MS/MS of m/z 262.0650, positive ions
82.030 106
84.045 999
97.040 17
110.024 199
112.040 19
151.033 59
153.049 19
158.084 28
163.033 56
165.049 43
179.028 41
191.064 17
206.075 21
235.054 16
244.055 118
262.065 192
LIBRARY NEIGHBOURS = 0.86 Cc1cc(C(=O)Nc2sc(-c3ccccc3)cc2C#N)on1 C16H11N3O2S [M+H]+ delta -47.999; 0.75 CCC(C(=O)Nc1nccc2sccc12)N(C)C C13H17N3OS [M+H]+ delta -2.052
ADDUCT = [M+H]+
NEUTRAL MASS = 261.0572
FORMULA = C12H11N3O2S
SMILES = Cc1cc(C(=O)Nc2sc(C)c(C)c2C#N)on1
INSTRUMENT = Bruker timsTOF Pro 2
COLLISION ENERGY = 20 eV
CCS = 158.5
